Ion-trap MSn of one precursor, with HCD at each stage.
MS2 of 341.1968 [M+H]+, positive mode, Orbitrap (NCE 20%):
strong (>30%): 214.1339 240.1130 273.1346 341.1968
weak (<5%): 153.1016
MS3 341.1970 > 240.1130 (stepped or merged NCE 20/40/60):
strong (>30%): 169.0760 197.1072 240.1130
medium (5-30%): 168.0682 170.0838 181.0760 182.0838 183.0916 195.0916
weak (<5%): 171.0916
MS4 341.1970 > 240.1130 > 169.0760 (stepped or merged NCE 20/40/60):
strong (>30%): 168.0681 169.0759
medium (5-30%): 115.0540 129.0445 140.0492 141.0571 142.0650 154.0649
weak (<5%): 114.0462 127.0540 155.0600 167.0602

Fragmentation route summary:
C19H25N4O2+ -(C5H11NO)-> C14H14N3O+ -(C3H5NO)-> C11H9N2+
Q: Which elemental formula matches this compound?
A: C19H24N4O2
Q: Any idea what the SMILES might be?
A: O1CCCC1CNC(=O)N1CCC(c2ccc3cccnc3n2)CC1
